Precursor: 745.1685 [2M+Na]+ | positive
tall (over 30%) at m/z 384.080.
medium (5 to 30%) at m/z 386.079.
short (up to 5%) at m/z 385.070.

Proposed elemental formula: C17H16FN3O3S. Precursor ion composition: C34H32F2N6NaO6S2+. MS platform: Bruker timsTOF Pro 2. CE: 40 eV. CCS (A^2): 261.5.
